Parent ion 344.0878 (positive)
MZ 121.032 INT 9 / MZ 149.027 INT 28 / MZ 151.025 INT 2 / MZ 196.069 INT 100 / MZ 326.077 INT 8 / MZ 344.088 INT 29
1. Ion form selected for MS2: [M+H]+
2. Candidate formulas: C14H15F2N3O3S (+0.9 ppm), C12H17F4N3S2 (+1.5 ppm), C25H10FN (+2.3 ppm), C14H18FN3O2S2 (-5.6 ppm), C11H19FNO8P (-7.9 ppm); 92 CHNOPSFCl formulas within 10 ppm
3. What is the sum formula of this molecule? C14H15F2N3O3S
4. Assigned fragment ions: 326.077 C14H14F2N3O2S+; 196.069 C9H8F2N3+; 149.027 C5H9O3S+; 121.032 C4H9O2S+
5. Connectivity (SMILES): CS(=O)(=O)CCCC(=O)Nc1cc(-c2cccc(F)c2F)n[nH]1
6. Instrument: Bruker timsTOF Pro 2
7. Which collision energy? 20 eV
8. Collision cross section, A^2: 175.6
